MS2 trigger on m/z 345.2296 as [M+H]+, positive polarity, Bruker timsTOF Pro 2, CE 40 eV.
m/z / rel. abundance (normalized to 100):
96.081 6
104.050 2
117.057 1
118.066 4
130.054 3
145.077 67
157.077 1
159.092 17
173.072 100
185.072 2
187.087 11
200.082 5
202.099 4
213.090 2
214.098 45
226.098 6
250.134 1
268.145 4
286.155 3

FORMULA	C19H28N4O2
SMILES	C(=O)(c1cc(C#N)cc(N(C)C)c1)N1CCC(CO)(NC(C)C)CC1
NAME	3-(dimethylamino)-5-[4-(hydroxymethyl)-4-[(propan-2-yl)amino]piperidine-1-carbonyl]benzonitrile
